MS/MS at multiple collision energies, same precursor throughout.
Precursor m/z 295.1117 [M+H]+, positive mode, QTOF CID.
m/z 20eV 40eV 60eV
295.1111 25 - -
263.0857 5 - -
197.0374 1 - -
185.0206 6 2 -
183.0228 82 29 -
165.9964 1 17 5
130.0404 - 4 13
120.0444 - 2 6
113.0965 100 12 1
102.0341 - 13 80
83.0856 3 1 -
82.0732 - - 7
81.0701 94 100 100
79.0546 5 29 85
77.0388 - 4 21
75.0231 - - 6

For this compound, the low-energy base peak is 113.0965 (C7H13O+) and the high-energy base peak is 81.0701 (C6H9+).
Formula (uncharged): C14H18N2O3S
Best-matching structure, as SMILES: COC1CCCCC1NS(=O)(=O)c1ccccc1C#N
